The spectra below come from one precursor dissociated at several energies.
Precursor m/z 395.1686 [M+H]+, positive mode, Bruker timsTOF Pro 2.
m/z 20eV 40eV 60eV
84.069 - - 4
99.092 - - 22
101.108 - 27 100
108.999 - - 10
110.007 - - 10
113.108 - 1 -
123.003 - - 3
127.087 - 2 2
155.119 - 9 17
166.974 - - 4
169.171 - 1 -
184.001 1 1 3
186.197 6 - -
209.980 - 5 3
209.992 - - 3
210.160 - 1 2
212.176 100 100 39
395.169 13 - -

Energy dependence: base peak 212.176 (C11H22N3O+) at low CE -> 101.108 (C5H13N2+) at high CE.
formula	C17H26N6OS2
smiles	CC(C)C(CNC(=O)Nc1nnc(-c2ccsc2)s1)N1CCN(C)CC1
